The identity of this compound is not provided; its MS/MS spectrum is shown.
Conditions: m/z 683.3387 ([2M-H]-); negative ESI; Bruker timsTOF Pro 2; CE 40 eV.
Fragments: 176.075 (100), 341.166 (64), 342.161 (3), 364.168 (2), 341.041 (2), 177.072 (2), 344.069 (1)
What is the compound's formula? C15H26N4O3S
Best-matching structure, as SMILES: c1(C(C)C)nn(C)cc1NC(=O)N1CCC(C)(C)S(=O)(=O)CC1
Proper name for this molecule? 7,7-dimethyl-N-[1-methyl-3-(propan-2-yl)-1H-pyrazol-4-yl]-1,1-dioxo-1lambda6,4-thiazepane-4-carboxamide
